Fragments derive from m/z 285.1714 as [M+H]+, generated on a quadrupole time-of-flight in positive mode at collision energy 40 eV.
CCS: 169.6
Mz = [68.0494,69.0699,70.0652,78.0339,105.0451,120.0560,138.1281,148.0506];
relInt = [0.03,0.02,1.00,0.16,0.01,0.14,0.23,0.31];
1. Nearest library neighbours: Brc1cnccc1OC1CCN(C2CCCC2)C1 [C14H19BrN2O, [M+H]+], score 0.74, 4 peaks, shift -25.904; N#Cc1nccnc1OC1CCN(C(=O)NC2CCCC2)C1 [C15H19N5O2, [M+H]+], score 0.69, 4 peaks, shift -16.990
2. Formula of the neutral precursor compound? C16H20N4O
3. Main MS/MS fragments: 148.0506 C7H6N3O+, 138.1281 C9H16N+, 120.0560 C6H6N3+, 78.0339 C5H4N+, 70.0652 C4H8N+
4. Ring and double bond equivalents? 9
5. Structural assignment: c1ccc(-c2noc(C3CCCN3C3CCCC3)n2)nc1
